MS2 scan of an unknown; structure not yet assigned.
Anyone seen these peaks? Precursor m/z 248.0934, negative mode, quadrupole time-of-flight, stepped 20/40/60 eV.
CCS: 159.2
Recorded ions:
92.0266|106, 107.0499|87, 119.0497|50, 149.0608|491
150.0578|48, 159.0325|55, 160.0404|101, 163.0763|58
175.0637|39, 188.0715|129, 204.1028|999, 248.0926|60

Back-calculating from [M-H]-, 248.0934 + 1.0073 yields a neutral mass of 249.1007 Da.
How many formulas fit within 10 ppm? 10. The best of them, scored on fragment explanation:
C13H15NO4 +2.3 ppm, 95%
C8H16ClN5O2 +5.7 ppm, 49%
C7H16N5O3P +6.4 ppm, 49%
Scoring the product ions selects C13H15NO4 (mass error +2.3 ppm, RDBE 7).
Major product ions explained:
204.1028 C12H14NO2-, loss of carbon dioxide (CO2)
188.0715 C11H10NO2-, loss of acetic acid (C2H4O2)
160.0404 C9H6NO2-, loss of C4H8O2
159.0325 C9H5NO2-, loss of C4H9O2
119.0497 C8H7O-, loss of C5H7NO3
107.0499 C7H7O-, loss of C6H7NO3
92.0266 C6H4O-, loss of C7H10NO3
Parts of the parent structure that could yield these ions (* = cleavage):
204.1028 *CC1(NC(=O)c2cccc(OC)c2)CC1
188.0715 *C1(NC(=O)c2cccc(OC)c2)CC1
107.0499 *c1cccc(OC)c1
92.0266 *Oc1cccc(*)c1
Final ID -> COc1cccc(C(=O)NC2(CC(=O)O)CC2)c1 | C13H15NO4
